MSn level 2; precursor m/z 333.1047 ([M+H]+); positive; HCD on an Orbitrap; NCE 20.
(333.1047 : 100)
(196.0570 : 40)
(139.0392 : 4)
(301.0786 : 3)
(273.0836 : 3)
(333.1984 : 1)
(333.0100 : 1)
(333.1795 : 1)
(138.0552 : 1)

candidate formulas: C17H14F2N2O3 (+0.5 ppm), C10H20ClF2N4O2P (-1.9 ppm), C11H20Cl2F2N4O (-2.4 ppm); 41 CHNOPSFCl formulas within 5 ppm
formula: C17H14F2N2O3
fragments: 301.0786 C16H11F2N2O2+, 139.0392 C7H7O3+
rdbe: 11
smiles: COCc1ccc(C(=O)Nc2cc(C)nc3c(F)cc(F)cc23)o1
